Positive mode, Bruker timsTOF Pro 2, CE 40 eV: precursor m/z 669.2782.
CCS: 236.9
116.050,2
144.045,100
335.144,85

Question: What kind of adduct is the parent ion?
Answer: [2M+H]+
Question: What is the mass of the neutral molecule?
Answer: 334.1351
Question: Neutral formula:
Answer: C17H22N2O3S
Question: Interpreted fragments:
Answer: 144.045 C9H6NO+
Question: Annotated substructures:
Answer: amide; sulfone; benzene ring; indole
Question: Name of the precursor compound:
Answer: N-(2-methanesulfonylcyclohexyl)-N-methyl-1H-indole-7-carboxamide
Question: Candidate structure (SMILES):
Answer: CN(C(=O)c1cccc2cc[nH]c12)C1CCCCC1S(C)(=O)=O
